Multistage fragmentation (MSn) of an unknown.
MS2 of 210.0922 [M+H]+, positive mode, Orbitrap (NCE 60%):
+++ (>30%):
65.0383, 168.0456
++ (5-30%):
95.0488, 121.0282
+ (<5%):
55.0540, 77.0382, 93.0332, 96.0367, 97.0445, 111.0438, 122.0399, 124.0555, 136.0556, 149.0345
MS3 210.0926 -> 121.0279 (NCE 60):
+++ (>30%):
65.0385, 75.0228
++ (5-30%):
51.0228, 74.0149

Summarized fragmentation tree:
C11H13FNO2+ -(C4H8FN)-> C7H5O2+
Q: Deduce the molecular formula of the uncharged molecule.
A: C11H12FNO2
Q: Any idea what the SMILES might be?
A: c1cc(C(=O)O)cc(F)c1N1CCCC1
Q: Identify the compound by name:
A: 3-fluoro-4-pyrrolidinobenzoic acid
